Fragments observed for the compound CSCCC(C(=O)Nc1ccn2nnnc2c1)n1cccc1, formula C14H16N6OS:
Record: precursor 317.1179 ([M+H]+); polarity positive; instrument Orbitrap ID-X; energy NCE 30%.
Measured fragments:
61.0104:100
68.0491:3
80.0491:4
91.0538:8
106.0648:64
136.0502:9
146.0710:7
162.0660:4
174.0660:12
175.0739:5
184.0869:3
185.0820:15
196.0869:12
213.0771:9
213.1136:21
241.1085:12
